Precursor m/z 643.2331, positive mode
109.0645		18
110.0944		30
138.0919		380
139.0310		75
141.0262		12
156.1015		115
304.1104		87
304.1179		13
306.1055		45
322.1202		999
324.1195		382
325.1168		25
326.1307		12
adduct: [2M+H]+
neutral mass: 321.1132
formula: C17H20ClNO3
fragments: 322.1202 C17H21ClNO3+; 304.1104 C17H19ClNO2+; 156.1015 C8H14NO2+; 139.0310 C8H8Cl+; 138.0919 C8H12NO+
smiles: O=C(O)C1CC12CCN(C(=O)CCc1ccccc1Cl)CC2
instrument: Bruker timsTOF Pro 2
collision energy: stepped 20/40/60 eV
ccs: 243.0
